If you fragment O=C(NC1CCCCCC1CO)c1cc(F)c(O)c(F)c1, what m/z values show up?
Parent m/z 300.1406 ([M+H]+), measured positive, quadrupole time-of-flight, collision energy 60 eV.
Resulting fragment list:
MINOR (<5%): 131.0297 81.0700 75.0049 | MODERATE (5-30%): 111.0243 83.0296 79.0547 | MAJOR (>30%): 157.0122 129.0150 101.0200
